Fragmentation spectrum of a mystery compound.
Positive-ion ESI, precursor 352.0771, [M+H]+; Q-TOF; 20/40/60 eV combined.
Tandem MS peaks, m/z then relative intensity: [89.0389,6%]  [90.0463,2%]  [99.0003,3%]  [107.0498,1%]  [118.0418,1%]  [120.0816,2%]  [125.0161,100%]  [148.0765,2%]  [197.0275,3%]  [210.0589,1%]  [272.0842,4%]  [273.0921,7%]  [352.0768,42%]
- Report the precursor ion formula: C17H19ClNO3S+
- Ion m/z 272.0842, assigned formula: C16H15ClNO+
- Substructure-indicative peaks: 125.0161 = chlorobenzyl
- Which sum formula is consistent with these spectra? C17H18ClNO3S
- Substructures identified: amide, benzene ring, aryl chloride
- Candidate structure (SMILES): CN(Cc1ccc(Cl)cc1)C(=O)c1ccc(CS(C)(=O)=O)cc1
